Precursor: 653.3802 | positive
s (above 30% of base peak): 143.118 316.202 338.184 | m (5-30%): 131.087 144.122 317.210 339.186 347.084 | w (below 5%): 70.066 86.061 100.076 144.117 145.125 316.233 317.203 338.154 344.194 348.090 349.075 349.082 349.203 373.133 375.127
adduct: [2M+Na]+
formula: C18H25N3O2
precursor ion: C36H50N6NaO4+
fragments: 338.184 C18H25N3NaO2+, 143.118 C7H15N2O+, 131.087 C10H11+
rdbe: 8
smiles: O=C(NCc1ccc(C2CC2)cc1)N1CCN2CCOCC2C1
instrument: Bruker timsTOF Pro 2
collision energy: 20/40/60 eV combined
ccs: 248.2
